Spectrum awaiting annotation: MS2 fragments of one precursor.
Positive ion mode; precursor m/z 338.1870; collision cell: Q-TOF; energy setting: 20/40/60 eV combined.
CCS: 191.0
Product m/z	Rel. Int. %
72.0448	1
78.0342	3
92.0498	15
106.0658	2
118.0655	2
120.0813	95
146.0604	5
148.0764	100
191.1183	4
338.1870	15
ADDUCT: [M+H]+
FORMULA: C20H23N3O2
SMILES: CN(C)C(=O)c1ccc2c(c1)CCN2C(=O)CCCc1ccccn1
NAME: N,N-dimethyl-1-[4-(pyridin-2-yl)butanoyl]-2,3-dihydro-1H-indole-5-carboxamide
